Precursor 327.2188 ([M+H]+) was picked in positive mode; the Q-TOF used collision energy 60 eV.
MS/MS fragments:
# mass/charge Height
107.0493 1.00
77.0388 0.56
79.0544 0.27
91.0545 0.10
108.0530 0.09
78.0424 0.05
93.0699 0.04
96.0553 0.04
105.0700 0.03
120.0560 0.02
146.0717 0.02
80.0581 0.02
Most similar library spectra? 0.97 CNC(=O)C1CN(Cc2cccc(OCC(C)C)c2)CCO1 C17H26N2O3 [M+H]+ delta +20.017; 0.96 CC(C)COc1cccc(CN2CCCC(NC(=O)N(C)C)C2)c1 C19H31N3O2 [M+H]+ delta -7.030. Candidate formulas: C16H27FN4O2 (-0.9 ppm), C19H26N4O (+2.6 ppm), C12H31N4O4P (+9.9 ppm); 20 CHNOPSFCl formulas within 10 ppm. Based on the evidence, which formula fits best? C19H26N4O. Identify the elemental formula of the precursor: C19H27N4O+. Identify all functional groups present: tertiary amine; benzene ring; pyrrolidine; pyrimidine. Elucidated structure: CC(C)COc1cccc(CN2CCC(Nc3ncccn3)C2)c1.
